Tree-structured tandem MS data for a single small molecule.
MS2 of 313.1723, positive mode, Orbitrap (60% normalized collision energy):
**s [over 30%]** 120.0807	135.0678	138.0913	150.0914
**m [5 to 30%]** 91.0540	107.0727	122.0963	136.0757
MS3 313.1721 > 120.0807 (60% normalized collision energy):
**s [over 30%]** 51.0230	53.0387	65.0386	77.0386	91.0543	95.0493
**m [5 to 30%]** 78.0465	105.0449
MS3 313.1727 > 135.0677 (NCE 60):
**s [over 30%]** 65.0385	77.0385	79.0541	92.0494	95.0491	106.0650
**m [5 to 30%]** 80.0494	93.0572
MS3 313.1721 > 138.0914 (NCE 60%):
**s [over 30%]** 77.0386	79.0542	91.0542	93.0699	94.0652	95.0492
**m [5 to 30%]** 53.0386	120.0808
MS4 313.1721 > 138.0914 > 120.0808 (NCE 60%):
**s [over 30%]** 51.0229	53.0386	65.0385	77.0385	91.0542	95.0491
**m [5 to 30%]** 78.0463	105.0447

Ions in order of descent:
C16H23F2N2O2+ -(C8H13F2NO2)-> C8H10N+
C16H23F2N2O2+ -(C8H14F2NO)-> C8H9NO+
C16H23F2N2O2+ -(C8H11F2NO)-> C8H12NO+ -(H2O)-> C8H10N+
How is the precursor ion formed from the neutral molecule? [M+H]+
Neutral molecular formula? C16H22F2N2O2
Translate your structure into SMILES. COc1nc(C)cc(C)c1CNC(=O)C1CCC(F)(F)CC1
